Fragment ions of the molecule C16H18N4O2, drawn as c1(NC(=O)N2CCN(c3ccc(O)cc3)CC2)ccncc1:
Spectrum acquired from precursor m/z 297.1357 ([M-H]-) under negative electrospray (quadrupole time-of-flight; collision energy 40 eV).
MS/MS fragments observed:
- big peaks, >30%: 120.046, 107.038
- mid-size peaks, 5-30%: 177.103, 93.047
- small peaks, <5%: 133.053
Collision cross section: 178.4
